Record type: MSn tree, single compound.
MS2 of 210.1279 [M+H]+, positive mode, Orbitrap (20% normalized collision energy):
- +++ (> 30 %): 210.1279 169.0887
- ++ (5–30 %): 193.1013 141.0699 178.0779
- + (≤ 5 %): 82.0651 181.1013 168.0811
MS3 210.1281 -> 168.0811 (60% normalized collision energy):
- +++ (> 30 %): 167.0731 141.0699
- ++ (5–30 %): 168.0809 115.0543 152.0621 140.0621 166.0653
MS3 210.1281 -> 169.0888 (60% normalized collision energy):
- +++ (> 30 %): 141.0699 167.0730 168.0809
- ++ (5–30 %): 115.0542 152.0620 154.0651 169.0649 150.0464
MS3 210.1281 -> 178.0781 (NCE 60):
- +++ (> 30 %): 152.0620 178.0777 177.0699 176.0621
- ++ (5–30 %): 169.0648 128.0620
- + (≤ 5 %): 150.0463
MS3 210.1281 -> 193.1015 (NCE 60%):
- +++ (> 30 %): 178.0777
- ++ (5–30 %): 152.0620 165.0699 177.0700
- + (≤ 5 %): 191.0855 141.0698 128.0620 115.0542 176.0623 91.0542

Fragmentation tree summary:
C15H16N+ -(C3H6)-> C12H10N+
C15H16N+ -(C3H5)-> C12H11N+
C15H16N+ -(CH6N)-> C14H10+
C15H16N+ -(H3N)-> C15H13+
1. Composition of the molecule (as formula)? C15H15N
2. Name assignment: Centanafadine
3. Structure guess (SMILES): c1ccc2cc(C34CNCC3C4)ccc2c1
